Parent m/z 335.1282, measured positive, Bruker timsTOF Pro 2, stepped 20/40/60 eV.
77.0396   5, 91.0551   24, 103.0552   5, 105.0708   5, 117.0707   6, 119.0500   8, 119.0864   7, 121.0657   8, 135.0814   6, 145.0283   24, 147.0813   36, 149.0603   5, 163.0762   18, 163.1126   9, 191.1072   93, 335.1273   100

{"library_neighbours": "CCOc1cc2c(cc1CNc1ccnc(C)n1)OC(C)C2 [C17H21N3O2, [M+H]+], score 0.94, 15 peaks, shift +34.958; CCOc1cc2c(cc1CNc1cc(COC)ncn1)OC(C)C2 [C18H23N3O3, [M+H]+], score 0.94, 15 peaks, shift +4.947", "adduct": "[M+H]+", "candidate_formulas": "C16H19ClN4O2 (+3.8 ppm), C11H19FN6O3S (-4.2 ppm), C10H18N6O7 (-8.3 ppm), C18H22O4S (-8.8 ppm), C16H16F2N4O2 (-9.6 ppm); 76 CHNOPSFCl formulas within 10 ppm", "formula": "C16H19ClN4O2", "diagnostic_ions": "91.0551 = benzyl/tropylium", "smiles": "CCOc1cc2c(cc1CNc1ncnc(N)c1Cl)OC(C)C2", "name": "5-chloro-N4-[(5-ethoxy-2-methyl-2,3-dihydro-1-benzofuran-6-yl)methyl]pyrimidine-4,6-diamine"}
